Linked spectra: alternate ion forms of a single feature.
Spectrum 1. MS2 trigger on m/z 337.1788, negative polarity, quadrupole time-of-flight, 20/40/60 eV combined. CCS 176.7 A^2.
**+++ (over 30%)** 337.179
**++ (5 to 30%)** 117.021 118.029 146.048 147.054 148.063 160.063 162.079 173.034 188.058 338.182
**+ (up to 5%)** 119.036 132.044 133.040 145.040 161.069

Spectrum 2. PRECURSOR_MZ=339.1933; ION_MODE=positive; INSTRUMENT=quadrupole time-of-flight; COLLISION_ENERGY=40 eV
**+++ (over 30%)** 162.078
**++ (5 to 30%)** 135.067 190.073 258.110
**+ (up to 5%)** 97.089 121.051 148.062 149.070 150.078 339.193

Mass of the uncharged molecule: 338.1861 from 337.1788 as [M-H]-, 338.1860 from 339.1933 as [M+H]+.
FORMULA: C18H22N6O
FRAGMENTS: from the [M-H]- precursor, 173.034 C7H3N5O-; 162.079 C7H8N5-; 160.063 C7H6N5-; 148.063 C6H6N5-; 146.048 C6H4N5-
SMILES: CCC(CNC(=O)CN(C)c1ncnc2nc[nH]c12)c1ccccc1
